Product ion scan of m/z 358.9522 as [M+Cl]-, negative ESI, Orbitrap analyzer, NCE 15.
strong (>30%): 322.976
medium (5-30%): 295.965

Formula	C9H8BrF3N4O
Smiles	C(=O)(Cn1nc(C(F)(F)F)c(Br)c1C)NCC#N
Name	2-[4-bromo-5-methyl-3-(trifluoromethyl)-1H-pyrazol-1-yl]-N-(cyanomethyl)acetamide
